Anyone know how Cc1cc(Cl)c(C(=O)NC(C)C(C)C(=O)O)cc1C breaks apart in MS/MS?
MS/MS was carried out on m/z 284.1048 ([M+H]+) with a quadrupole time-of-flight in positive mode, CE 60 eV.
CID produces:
Major (over 30%): 77.0395 103.0550 104.0625 139.0319
Moderate (5 to 30%): 102.0471 167.0266
Minor (up to 5%): 167.0381
Collision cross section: 162.5
